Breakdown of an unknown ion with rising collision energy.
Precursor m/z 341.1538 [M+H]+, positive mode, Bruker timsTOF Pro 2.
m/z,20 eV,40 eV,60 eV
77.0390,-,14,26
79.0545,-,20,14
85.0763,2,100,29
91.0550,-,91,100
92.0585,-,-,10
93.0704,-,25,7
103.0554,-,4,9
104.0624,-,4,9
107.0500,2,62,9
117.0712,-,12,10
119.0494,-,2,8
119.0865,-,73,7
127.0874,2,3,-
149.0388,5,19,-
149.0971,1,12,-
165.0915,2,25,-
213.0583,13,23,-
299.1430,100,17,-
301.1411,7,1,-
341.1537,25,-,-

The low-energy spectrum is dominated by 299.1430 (C14H23N2O3S+), the high-energy spectrum by 91.0550 (C7H7+).
Question: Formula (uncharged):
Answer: C16H24N2O4S
Question: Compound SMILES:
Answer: COc1ccc(C(C)C)cc1S(=O)(=O)N1CCN(C(C)=O)CC1
